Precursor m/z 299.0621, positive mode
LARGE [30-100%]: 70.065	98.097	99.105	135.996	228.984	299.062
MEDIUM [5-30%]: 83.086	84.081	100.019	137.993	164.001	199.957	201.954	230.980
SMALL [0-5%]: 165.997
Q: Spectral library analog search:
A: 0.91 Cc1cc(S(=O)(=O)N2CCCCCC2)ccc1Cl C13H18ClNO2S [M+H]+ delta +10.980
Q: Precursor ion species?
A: [M+H]+
Q: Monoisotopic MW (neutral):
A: 298.0543
Q: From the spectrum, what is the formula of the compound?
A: C13H15ClN2O2S
Q: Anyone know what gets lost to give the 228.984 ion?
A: C5H10
Q: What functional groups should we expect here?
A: nitrile; sulfonamide; benzene ring; aryl chloride
Q: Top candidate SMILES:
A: N#Cc1ccc(S(=O)(=O)N2CCCCCC2)cc1Cl
Q: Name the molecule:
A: 4-(azepane-1-sulfonyl)-2-chlorobenzonitrile
Q: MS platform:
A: Bruker timsTOF Pro 2
Q: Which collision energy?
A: 20/40/60 eV combined
Q: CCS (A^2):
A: 166.4
